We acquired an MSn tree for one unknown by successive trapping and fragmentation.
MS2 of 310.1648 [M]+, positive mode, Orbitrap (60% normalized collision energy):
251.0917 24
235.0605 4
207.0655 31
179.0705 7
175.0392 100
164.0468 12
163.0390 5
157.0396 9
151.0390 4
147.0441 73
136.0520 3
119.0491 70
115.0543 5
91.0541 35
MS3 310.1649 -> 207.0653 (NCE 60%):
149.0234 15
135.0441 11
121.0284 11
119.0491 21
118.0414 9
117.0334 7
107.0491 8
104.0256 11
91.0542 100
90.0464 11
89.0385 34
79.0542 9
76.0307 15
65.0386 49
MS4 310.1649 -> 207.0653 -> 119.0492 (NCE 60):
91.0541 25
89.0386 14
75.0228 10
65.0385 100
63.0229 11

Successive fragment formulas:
C16H24NO5+ -(C5H13NO)-> C11H11O4+ -(C3H4O3)-> C8H7O+
FORMULA	C16H24NO5+
NP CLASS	Shikimates and Phenylpropanoids; Phenylpropanoids (C6-C3)
SMILES	COc1cc(C=CC(=O)OCC[N+](C)(C)C)cc(OC)c1O
NAME	sinapine iodide
